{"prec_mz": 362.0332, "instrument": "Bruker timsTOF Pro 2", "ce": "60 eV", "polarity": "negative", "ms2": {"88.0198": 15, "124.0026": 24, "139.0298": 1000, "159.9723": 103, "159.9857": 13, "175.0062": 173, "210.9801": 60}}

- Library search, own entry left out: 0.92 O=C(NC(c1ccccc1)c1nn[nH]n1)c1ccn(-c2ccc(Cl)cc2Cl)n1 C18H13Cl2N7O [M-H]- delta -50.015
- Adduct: [M-H]-
- Molecular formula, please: C14H11Cl2N7O
- Which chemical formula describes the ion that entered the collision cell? C14H10Cl2N7O-
- Annotated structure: O=C(NC1(c2nnn[nH]2)CC1)c1ccn(-c2ccc(Cl)cc2Cl)n1
